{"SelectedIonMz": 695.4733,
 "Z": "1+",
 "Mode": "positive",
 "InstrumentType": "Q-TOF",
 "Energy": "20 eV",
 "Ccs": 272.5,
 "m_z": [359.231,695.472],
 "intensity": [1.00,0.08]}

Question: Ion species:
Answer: [2M+Na]+
Question: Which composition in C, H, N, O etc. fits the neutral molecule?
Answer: C19H32N2O3
Question: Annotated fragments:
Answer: 359.231 C19H32N2NaO3+
